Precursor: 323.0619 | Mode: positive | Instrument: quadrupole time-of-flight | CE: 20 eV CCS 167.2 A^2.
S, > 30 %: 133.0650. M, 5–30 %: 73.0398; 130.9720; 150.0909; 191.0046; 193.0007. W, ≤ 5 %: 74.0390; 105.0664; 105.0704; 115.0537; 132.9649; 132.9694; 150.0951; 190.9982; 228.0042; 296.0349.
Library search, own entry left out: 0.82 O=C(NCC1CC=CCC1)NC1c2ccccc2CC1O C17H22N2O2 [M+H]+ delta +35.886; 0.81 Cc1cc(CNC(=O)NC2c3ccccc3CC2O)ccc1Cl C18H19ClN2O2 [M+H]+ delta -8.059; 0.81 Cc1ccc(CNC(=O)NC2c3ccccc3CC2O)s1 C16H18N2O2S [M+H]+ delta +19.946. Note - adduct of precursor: [M+H]+. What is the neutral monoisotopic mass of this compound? 322.0543. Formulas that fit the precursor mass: C15H15ClN2O2S (+1.1 ppm), C8H14F3N2O6P (+1.4 ppm), C13H11FN4O3S (+3.2 ppm), C9H11FN4O8 (-4.6 ppm); 95 CHNOPSFCl formulas within 10 ppm. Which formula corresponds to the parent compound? C15H15ClN2O2S. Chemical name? 1-[(5-chlorothiophen-2-yl)methyl]-3-[(1R,2S)-2-hydroxy-2,3-dihydro-1H-inden-1-yl]urea. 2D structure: O=C(NCc1ccc(Cl)s1)NC1c2ccccc2CC1O.
